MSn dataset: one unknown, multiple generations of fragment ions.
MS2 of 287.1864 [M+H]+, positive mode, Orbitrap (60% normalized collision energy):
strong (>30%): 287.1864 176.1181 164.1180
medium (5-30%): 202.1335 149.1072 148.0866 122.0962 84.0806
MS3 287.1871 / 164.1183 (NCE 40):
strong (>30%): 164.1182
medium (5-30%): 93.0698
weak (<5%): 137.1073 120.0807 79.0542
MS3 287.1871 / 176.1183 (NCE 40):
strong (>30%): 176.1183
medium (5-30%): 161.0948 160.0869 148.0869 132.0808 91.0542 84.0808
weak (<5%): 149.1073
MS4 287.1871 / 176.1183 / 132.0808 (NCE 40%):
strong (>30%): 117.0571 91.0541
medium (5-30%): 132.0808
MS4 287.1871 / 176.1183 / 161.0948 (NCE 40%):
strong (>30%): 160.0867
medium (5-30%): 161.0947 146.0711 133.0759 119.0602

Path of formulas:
C16H23N4O+, minus C7H9NO gives C9H14N3+
C16H23N4O+, minus C6H9NO gives C10H14N3+, minus CH4N2 gives C9H10N+
C16H23N4O+, minus C6H9NO gives C10H14N3+, minus CH3 gives C9H11N3+
1. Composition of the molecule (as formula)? C16H22N4O
2. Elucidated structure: n1cnc(N2CCC3(CNC(=O)C3)C2)c2c1CCCCC2
